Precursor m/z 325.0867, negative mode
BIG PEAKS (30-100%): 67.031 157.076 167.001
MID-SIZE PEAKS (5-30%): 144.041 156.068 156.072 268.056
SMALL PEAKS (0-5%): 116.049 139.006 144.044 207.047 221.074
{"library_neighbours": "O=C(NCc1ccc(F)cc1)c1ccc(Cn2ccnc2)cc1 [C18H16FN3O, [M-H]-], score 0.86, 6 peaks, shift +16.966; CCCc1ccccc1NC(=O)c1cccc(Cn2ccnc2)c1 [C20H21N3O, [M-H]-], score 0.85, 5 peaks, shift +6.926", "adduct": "[M-H]-", "neutral_mass": "326.0934", "formula": "C17H15ClN4O", "fragments": "167.001 C7H4ClN2O-, 157.076 C10H9N2-, 67.031 C3H3N2-", "smiles": "O=C(NCc1ccc(Cl)cn1)c1cccc(Cn2ccnc2)c1", "instrument": "Bruker timsTOF Pro 2", "collision_energy": "40 eV", "ccs": "184.2"}
